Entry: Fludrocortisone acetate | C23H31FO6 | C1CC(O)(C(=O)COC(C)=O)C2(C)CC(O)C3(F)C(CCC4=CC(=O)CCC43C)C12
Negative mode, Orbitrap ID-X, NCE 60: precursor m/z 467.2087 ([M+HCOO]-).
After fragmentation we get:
313.143 | 6 (C19H21O4-)
295.133 | 8
280.109 | 3
123.081 | 5
59.013 | 64 (C2H3O2-)
44.998 | 100 (CHO2-)
